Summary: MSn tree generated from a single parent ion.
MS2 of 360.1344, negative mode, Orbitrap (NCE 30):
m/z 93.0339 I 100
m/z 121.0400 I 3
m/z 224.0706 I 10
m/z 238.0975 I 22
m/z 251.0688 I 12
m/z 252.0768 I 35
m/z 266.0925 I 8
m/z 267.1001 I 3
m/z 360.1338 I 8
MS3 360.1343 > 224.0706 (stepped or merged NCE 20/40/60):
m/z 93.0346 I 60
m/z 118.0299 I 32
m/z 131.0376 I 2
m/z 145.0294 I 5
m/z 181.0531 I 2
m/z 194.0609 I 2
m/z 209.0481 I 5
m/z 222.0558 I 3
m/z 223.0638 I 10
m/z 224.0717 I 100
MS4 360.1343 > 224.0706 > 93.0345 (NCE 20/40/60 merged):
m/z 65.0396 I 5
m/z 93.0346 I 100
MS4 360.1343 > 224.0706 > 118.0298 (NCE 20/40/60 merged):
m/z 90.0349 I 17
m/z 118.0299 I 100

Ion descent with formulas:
C21H18N3O3- -(C7H8N2O)-> C14H10NO2- -(C8H5NO)-> C6H5O-
ADDUCT: [M-H]-
FORMULA: C21H19N3O3
SMILES: COc1ccc(C=NNC(=O)c2cccnc2)cc1COc1ccccc1
